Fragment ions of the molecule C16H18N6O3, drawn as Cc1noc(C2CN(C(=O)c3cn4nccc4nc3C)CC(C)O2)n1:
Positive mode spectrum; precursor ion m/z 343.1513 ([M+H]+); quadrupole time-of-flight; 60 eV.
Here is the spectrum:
[77.038]=4
[78.034]=23
[94.040]=100
[96.056]=2
[104.050]=3
[105.045]=37
[106.044]=5
[132.056]=38
[133.040]=24
[160.051]=64
Collision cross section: 180.9
